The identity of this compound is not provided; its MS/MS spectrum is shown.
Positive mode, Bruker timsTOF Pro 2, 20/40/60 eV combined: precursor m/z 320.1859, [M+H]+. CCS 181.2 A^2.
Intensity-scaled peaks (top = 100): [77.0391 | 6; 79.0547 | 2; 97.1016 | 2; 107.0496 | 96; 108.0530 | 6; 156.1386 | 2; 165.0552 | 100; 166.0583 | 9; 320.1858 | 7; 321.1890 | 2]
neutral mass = 319.1784
fragments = 165.0552 C9H9O3+, 107.0496 C7H7O+, 77.0391 C6H5+
formula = C18H25NO4
rdbe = 7
smiles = C(c1ccc(OCC(=O)O)cc1)N(C)C(=O)C1CCCCCC1
name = 2-{4-[(1-cycloheptyl-N-methylformamido)methyl]phenoxy}acetic acid
